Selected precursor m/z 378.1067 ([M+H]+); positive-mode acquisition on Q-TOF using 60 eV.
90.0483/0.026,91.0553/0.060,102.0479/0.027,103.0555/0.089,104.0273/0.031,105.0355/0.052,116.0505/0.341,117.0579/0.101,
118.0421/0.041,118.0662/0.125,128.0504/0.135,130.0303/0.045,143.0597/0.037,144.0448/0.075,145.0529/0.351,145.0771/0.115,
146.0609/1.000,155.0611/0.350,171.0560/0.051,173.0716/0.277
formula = C18H14F3N3O3
rdbe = 12
groups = amide; benzene ring; trifluoromethyl
smiles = Cn1nc(CC(=O)Nc2cccc(OC(F)(F)F)c2)c2ccccc2c1=O
